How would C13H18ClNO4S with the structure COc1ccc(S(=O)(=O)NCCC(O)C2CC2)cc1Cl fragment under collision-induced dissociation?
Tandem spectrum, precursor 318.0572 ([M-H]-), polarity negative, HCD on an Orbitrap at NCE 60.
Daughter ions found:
64.9701:50[HO2S-] 77.9654:51[NO2S-] 83.0501:134[C5H7O-] 111.0008:49[C6H4Cl-] 140.0036:206[C7H5ClO-] 140.9989:999 141.9829:115 154.0066:65 189.9502:115[C6H3ClO3S-] 204.9609:492 217.9693:80[C7H5ClNO3S-] 219.9846:519[C7H7ClNO3S-]
